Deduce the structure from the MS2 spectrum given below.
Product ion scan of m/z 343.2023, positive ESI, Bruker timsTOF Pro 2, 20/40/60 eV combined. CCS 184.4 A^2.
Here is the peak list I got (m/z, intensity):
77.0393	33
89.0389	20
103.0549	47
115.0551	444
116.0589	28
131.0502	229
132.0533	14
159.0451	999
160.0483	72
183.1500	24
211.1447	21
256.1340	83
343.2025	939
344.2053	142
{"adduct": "[M+H]+", "formula": "C20H26N2O3", "rdbe": "9", "smiles": "c12ccccc1OCC(C(=O)N1CC(CC)C(N3CCOCC3)C1)=C2"}
